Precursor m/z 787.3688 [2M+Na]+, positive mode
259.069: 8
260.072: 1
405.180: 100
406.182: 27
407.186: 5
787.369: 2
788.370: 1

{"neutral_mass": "382.1893", "formula": "C22H26N2O4", "precursor_ion": "C44H52N4NaO8+", "fragments": "259.069 C11H12N2NaO4+", "smiles": "CCCc1ccc(C(C)N(CC(N)=O)C(=O)c2ccc3c(c2)OCCO3)cc1", "instrument": "Bruker timsTOF Pro 2", "collision_energy": "stepped 20/40/60 eV", "ccs": "292.2"}
